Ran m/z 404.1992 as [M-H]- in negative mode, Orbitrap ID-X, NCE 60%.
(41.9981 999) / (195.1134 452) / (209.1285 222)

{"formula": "C21H28FN3O4", "diagnostic_ions": "41.9981 = cyanate", "smiles": "C1C(C)CC(C)CC12NC(=O)N(CC(=O)NC(C)C(O)c1ccc(F)cc1)C2=O"}
